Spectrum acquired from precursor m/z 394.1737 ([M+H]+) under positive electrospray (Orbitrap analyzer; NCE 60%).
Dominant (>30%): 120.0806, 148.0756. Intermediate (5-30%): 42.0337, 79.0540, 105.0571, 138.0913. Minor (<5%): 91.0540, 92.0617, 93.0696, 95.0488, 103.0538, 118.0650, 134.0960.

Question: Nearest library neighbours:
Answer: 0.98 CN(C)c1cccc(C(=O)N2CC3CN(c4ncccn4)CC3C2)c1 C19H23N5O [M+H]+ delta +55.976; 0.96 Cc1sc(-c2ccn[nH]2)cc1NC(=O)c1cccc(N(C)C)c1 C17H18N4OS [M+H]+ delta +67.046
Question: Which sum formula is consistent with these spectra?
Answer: C20H22F3N3O2
Question: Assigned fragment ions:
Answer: 148.0756 C9H10NO+; 120.0806 C8H10N+; 105.0571 C7H7N+; 79.0540 C6H7+; 42.0337 C2H4N+
Question: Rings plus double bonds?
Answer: 10
Question: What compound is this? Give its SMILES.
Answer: CN(C)c1cccc(C(=O)N2CCC(COc3cccc(C(F)(F)F)n3)C2)c1
